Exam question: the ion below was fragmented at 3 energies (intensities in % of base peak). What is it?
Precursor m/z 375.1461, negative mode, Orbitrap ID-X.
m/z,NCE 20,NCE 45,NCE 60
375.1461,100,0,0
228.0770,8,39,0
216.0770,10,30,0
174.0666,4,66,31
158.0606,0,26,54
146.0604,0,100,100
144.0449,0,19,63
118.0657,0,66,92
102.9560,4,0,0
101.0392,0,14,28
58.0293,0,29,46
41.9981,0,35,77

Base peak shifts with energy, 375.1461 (C21H19N4O3-) first, then 146.0604 (C9H8NO-) at the top of the ramp.
adduct	[M-H]-
fragments	228.0770 C12H10N3O2-; 216.0770 C11H10N3O2-; 174.0666 C9H8N3O-; 158.0606 C10H8NO-; 146.0604 C9H8NO-; 144.0449 C9H6NO-; 118.0657 C8H8N-; 101.0392 C8H5-
formula	C21H20N4O3
smiles	O=C(CCC1Cc2ccccc2NC1=O)Nc1c(-c2ccccc2)[nH][nH]c1=O
